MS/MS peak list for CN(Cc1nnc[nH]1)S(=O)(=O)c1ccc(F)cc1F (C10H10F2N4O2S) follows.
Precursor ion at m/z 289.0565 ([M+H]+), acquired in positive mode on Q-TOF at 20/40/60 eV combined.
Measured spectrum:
```text
289.0570/100 C10H11F2N4O2S+
82.0412/45
176.9824/30 C6H3F2O2S+
175.0289/22 C4H7N4O2S+
113.0207/21 C6H3F2+
83.0487/21
208.0249/20 C7H8F2NO2S+
129.0157/17
220.0247/10 C8H8F2NO2S+
101.0209/7
141.0268/4
111.0678/4
246.0152/4
258.0147/2 C9H6F2N3O2S+
```
CCS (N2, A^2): 160.2
